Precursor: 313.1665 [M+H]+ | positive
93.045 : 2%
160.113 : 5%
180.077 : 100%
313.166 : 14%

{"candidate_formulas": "C14H29FO2S2 (-0.2 ppm), C17H20N4O2 (+1.9 ppm), C9H24N6O4S (+4.0 ppm), C15H30Cl2O2 (-9.8 ppm); 32 CHNOPSFCl formulas within 10 ppm", "formula": "C17H20N4O2", "smiles": "O(C)C(=O)c1ccc(NCCN2CCc3ccccc3C2)nn1", "name": "methyl 6-{[2-(1,2,3,4-tetrahydroisoquinolin-2-yl)ethyl]amino}pyridazine-3-carboxylate", "instrument": "Bruker timsTOF Pro 2", "collision_energy": "20/40/60 eV combined", "ccs": "173.1"}
